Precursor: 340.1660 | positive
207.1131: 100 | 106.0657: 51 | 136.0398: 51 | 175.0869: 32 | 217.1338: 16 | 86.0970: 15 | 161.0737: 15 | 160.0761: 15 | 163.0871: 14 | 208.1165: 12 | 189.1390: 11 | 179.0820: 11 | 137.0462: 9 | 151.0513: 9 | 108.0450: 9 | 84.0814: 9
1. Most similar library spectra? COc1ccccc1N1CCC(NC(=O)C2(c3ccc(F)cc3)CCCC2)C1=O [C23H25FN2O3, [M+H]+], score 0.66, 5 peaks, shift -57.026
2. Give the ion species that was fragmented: [M+H]+
3. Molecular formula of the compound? C19H21N3O3
4. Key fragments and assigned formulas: 207.1131 C11H15N2O2+, 136.0398 C7H6NO2+, 106.0657 C7H8N+
5. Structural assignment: c1cccc(N2CCC(N(CC)Cc3ncccc3C(=O)O)C2=O)c1
6. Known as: 2-{[ethyl(2-oxo-1-phenylpyrrolidin-3-yl)amino]methyl}pyridine-3-carboxylic acid
7. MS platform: Bruker timsTOF Pro 2
8. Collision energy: 40 eV
9. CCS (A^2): 180.4
